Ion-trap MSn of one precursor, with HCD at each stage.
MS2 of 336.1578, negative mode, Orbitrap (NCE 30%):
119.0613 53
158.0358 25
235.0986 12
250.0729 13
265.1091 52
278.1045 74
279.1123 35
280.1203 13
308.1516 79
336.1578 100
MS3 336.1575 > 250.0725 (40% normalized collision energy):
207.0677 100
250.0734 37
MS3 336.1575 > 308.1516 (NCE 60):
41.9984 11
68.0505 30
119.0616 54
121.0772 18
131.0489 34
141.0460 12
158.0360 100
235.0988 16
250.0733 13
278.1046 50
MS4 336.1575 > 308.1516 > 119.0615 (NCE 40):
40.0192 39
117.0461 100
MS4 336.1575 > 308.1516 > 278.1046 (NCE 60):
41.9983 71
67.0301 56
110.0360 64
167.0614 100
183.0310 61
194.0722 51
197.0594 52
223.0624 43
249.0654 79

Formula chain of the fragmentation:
C17H18N7O- -(N2)-> C17H18N5O- -(C10H11N3O)-> C7H7N2-
C17H18N7O- -(N2)-> C17H18N5O- -(C2H6)-> C15H12N5O-
Question: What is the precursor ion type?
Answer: [M-H]-
Question: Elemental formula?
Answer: C17H19N7O
Question: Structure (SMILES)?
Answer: CCn1nnnc1-c1cccc(NC(=O)c2cnc3n2CCCC3)c1
